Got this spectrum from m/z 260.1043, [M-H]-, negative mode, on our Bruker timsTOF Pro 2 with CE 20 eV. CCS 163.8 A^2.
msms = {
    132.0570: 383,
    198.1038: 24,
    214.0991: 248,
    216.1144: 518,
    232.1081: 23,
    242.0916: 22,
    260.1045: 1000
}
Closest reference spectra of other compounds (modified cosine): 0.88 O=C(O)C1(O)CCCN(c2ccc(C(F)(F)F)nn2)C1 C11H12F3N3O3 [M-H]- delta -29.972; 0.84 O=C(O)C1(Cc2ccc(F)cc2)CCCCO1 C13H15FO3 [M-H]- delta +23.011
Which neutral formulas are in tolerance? C13H15N3O3 (+0.9 ppm), C9H19F3NO2P (+3.9 ppm), C12H20ClNO3 (-6.1 ppm); 15 CHNOPSFCl formulas within 10 ppm
What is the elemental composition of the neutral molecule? C13H15N3O3
Identify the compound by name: 1-(5-cyano-6-methylpyridin-2-yl)-3-hydroxypiperidine-3-carboxylic acid
Inferred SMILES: Cc1nc(N2CCCC(O)(C(=O)O)C2)ccc1C#N
